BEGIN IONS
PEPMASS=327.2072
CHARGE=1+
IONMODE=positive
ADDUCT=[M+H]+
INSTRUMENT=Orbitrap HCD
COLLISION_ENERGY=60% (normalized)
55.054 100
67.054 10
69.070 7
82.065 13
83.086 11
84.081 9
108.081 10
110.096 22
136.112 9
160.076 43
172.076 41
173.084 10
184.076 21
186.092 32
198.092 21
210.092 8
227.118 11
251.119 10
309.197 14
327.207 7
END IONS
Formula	C20H26N2O2
Fragments	172.076 C11H10NO+; 160.076 C10H10NO+; 55.054 C4H7+
Class	Alkaloids and derivatives / Cinchona alkaloids
Smiles	C1(C(O)c2ccnc3ccc(OC)cc23)CC2CCN1CC2CC
Name	Hydroquinine
Main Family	Rubiaceae
